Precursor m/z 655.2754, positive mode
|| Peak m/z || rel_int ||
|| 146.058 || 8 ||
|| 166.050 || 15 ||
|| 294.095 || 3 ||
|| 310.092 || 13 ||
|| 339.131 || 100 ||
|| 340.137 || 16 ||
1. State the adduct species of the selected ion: [2M+Na]+
2. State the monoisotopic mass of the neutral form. 316.1423
3. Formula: C17H20N2O4
4. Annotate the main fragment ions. 339.131 C17H20N2NaO4+, 166.050 C8H8NO3+, 146.058 C7H9NNaO+
5. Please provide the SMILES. CCOc1ccc(OC)cc1NC(=O)c1noc2c1CCCC2
6. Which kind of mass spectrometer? Bruker timsTOF Pro 2
7. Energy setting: 60 eV
8. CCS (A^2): 252.9
